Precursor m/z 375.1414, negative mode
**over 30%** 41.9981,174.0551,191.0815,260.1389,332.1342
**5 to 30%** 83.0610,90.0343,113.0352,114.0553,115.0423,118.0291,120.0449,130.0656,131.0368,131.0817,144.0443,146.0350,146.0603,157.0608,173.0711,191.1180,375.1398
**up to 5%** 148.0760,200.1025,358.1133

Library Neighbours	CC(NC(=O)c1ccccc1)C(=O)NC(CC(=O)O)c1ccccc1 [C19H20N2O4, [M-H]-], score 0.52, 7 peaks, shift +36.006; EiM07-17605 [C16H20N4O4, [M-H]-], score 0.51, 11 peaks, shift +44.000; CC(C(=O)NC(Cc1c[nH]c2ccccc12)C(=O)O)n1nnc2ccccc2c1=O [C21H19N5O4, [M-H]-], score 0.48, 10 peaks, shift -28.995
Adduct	[M-H]-
Neutral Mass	376.1495
Candidate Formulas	C11H21ClN10O3 (0.0 ppm), C16H20N6O5 (-2.2 ppm), C16H26ClFN4OS (-3.5 ppm), C21H26Cl2N2 (+3.6 ppm), C16H31ClF2OS2 (+3.7 ppm); 53 CHNOPSFCl formulas within 5 ppm
Formula	C16H20N6O5
Fragments	332.1342 C15H18N5O4-; 157.0608 C6H9N2O3-; 131.0817 C5H11N2O2-; 83.0610 C4H7N2-; 41.9981 CNO-
Smiles	CC(C(=O)NC(CCCNC(N)=O)C(=O)O)n1nnc2ccccc2c1=O
Instrument	Orbitrap ID-X, MSn scans merged into one pseudo-MS2
Collision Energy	stepped or merged NCE 20/30/40/60
